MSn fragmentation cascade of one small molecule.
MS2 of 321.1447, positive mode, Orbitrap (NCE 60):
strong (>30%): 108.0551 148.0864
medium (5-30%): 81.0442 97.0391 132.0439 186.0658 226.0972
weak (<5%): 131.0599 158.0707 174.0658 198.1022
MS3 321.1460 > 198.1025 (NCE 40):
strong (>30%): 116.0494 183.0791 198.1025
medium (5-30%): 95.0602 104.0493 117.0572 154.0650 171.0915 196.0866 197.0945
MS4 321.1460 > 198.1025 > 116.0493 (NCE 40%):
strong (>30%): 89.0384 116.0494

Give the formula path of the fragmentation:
C17H17N6O+ -(C5H5N3O)-> C12H12N3+
- which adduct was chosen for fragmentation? [M+H]+
- Which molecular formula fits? C17H16N6O
- Best-matching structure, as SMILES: O=c1ccc(-c2ccncc2)nn1CC1CN(c2ncccn2)C1
- What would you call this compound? 6-(pyridin-4-yl)-2-{[1-(pyrimidin-2-yl)azetidin-3-yl]methyl}-2,3-dihydropyridazin-3-one
